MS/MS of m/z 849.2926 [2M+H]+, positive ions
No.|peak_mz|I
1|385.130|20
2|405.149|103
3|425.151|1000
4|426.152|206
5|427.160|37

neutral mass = 424.1432
formula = C21H23F3N2O2S
fragments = 425.151 C21H24F3N2O2S+
smiles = c12cc(C(=O)Nc3ccc(N4CCOCC4)cc3C(F)(F)F)sc1CCCCC2
instrument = Bruker timsTOF Pro 2
collision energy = stepped 20/40/60 eV
ccs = 276.6
